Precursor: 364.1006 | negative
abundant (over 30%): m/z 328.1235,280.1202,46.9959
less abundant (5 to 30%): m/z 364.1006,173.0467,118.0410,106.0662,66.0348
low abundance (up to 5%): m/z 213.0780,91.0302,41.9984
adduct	[M+Cl]-
candidate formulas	C16H19N5OS (+0.5 ppm), C12H22ClF2N3O3 (-1.8 ppm), C13H26ClFNO3P (-3.3 ppm), C14H24N3O2PS (-4.5 ppm), C15H23NO5S (+4.6 ppm); 22 CHNOPSFCl formulas within 5 ppm
formula	C16H19N5OS
name	4-(methylsulfanyl)-2-(1H-pyrrol-1-yl)-N-([1,2,4]triazolo[4,3-a]pyridin-3-ylmethyl)butanamide
smiles	CSCCC(C(=O)NCc1nnc2ccccn12)n1cccc1
instrument	Orbitrap ID-X, MSn scans merged into one pseudo-MS2
collision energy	merged NCE 15/20/40/60
